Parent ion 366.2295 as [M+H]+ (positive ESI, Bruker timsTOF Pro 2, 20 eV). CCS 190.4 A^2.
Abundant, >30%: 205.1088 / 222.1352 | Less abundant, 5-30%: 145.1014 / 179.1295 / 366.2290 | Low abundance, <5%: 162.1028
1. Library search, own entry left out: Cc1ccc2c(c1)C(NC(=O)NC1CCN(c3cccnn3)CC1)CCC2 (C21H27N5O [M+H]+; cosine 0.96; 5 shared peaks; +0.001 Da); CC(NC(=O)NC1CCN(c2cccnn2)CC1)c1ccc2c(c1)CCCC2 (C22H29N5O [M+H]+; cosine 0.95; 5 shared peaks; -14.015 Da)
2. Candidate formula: C21H27N5O
3. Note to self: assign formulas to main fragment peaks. 222.1352 C10H16N5O+; 205.1088 C10H13N4O+; 179.1295 C9H15N4+; 145.1014 C11H13+
4. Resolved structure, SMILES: c1(N2CCC(NC(=O)NC3CCC(C)c4ccccc43)CC2)cccnn1
